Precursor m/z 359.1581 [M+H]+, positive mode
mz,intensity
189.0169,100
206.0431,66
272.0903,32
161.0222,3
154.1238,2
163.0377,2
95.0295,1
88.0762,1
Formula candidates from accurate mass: C17H21F3N2O3 (+1.1 ppm), C14H23ClN6O3 (-3.3 ppm), C10H18F4N8O2 (+5.4 ppm), C23H19FN2O (+7.5 ppm); 73 CHNOPSFCl formulas within 10 ppm. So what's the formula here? C17H21F3N2O3. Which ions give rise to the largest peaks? 272.0903 C13H13F3NO2+; 206.0431 C8H7F3NO2+; 189.0169 C8H4F3O2+. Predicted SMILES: O=C(NC1CCCC1N1CCC(O)C1)c1cccc(OC(F)(F)F)c1. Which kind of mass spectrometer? Bruker timsTOF Pro 2. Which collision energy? 40 eV. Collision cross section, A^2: 184.2.
